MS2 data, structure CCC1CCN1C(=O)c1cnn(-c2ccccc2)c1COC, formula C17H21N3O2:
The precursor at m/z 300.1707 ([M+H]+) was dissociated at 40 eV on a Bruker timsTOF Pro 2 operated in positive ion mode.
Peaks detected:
117.058 : 7, 128.051 : 9 = C9H6N+, 130.066 : 32, 155.061 : 9 = C10H7N2+, 156.068 : 6 = C10H8N2+, 157.077 : 37 = C10H9N2+, 158.061 : 2 = C10H8NO+, 183.056 : 100 = C11H7N2O+
185.071 : 47 = C11H9N2O+, 197.107 : 2, 200.083 : 2 = C11H10N3O+, 211.124 : 4, 212.083 : 20 = C12H10N3O+
Ion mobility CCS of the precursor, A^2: 170.3
